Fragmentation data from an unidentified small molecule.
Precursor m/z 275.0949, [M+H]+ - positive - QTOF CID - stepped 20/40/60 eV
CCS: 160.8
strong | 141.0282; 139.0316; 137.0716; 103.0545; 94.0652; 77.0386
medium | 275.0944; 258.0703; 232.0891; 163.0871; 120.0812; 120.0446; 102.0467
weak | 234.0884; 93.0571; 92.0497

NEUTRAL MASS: 274.0873
FORMULA: C15H15ClN2O
RDBE: 9
SMILES: CC(Nc1cccc(C(N)=O)c1)c1ccccc1Cl
